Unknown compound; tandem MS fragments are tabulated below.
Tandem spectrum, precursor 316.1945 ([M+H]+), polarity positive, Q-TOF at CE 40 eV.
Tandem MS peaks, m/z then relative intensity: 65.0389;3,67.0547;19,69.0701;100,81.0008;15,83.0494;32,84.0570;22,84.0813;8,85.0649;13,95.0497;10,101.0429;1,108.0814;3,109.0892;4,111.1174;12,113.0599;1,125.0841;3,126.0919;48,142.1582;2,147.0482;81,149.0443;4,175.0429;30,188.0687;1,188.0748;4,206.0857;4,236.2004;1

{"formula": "C16H29NO3S", "groups": "amide, sulfone, long alkyl chain", "smiles": "CN(C(=O)CC1(CS(C)(=O)=O)CC1)C1CCCCCCC1"}
